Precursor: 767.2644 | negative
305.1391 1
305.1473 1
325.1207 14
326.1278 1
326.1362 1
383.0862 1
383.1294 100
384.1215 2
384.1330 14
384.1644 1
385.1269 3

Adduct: [2M-H]-
Formula: C17H24N2O6S
Instrument: Bruker timsTOF Pro 2
Collision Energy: 40 eV
Ccs: 255.5
